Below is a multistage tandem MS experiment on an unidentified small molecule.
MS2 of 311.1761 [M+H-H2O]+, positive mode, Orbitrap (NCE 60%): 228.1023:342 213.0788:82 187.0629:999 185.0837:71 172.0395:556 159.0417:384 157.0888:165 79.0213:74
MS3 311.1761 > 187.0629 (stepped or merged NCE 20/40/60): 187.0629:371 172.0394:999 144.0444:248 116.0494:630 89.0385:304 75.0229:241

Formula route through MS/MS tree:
C19H23N2O2+ -(C8H14N)-> C11H9NO2+
- Which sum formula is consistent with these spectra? C19H24N2O3
- Proposed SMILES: COc1ccc2c(c1)c(C(=O)NCC(O)C1CC1)c(C)n2C1CC1
